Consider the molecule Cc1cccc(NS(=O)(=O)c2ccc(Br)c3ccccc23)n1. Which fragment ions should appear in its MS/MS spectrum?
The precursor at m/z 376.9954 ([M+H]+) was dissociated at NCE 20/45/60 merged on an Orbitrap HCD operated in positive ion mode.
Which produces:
108.0680 / 1.000 "C6H8N2+"
376.9959 / 0.521 "C16H14BrN2O2S+"
81.0571 / 0.388
232.9712 / 0.274
268.9269 / 0.153 "C10H6BrO2S+"
126.0463 / 0.137 "C10H6+"
80.0493 / 0.137 "C5H6N+"
220.9599 / 0.119
